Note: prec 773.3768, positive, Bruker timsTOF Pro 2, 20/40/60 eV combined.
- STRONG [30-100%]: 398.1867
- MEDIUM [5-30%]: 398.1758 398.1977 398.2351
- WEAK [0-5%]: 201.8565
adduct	[2M+Na]+
formula	C23H25N3O2
